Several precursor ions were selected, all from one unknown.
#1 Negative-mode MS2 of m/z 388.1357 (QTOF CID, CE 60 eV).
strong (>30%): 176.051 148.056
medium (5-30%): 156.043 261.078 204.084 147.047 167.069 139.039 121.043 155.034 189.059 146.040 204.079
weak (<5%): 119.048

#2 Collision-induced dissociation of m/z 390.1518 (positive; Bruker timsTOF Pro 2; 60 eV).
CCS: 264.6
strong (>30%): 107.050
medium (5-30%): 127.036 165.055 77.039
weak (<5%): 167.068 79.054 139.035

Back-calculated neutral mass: 389.1430 from 388.1357 as [M-H]-, 389.1445 from 390.1518 as [M+H]+.
Q: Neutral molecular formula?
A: C21H21F2NO4
Q: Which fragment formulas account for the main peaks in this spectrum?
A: from the [M-H]- precursor, 156.043 C10H6NO-; 121.043 C8H6F-; 119.048 C8H7O-
Q: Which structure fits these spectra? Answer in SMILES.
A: CN(Cc1ccc(OCC(=O)O)cc1)C(=O)C1(c2c(F)cccc2F)CCC1
